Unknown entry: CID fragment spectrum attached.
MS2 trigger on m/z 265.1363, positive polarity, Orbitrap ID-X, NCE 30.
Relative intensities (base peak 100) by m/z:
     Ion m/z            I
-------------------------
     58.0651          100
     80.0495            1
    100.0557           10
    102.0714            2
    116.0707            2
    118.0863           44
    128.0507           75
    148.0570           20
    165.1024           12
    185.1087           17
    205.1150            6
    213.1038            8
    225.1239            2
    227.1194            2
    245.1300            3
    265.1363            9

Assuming [M+H]+, subtracting the adduct gives 265.1363 - 1.0073 = 264.1290 Da for the neutral.
A 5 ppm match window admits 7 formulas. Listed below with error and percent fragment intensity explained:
C12H22FO3P -0.1 ppm, 12%
C11H18F2N2O3 +1.8 ppm, 92%
C14H20N2OS -2.3 ppm, 37%
C7H17FN8S +3.5 ppm, 41%
C15H21O2P +4.2 ppm, 11%
m/z 128.0507 -> C6H7FNO+ (from C11H18F2N2O3); no match within C7H17FN8S.
Given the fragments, C11H18F2N2O3 is the most plausible formula (+1.8 ppm; RDBE 3).
Fragment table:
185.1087 C9H14FN2O+, loss of C2H5FO2
165.1024 C9H13N2O+, loss of C2H6F2O2
148.0570 C6H8F2NO+, loss of C5H11NO2
128.0507 C6H7FNO+, loss of C5H12FNO2
118.0863 C5H12NO2+, loss of C6H7F2NO
100.0557 C5H7FN+, loss of C6H12FNO3
58.0651 C3H8N+, loss of C8H11F2NO3
Substructure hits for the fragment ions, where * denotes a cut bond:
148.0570 *C(=O)C1CCNCC1(F)F
118.0863 *NC(CC)C(=O)OC
All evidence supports C11H18F2N2O3 with the connectivity CCC(NC(=O)C1CCNCC1(F)F)C(=O)OC.
